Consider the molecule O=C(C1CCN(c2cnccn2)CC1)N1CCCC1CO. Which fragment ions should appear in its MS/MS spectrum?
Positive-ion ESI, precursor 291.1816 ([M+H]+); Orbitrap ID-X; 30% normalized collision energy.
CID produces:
30-100%: 190.098 [C10H12N3O+]. 5-30%: 84.081 [C5H10N+] 102.091 [C5H12NO+] 108.056 [C5H6N3+] 162.103 [C9H12N3+] 291.182 [C15H23N4O2+]. 0-5%: 273.172 [C15H21N4O+].
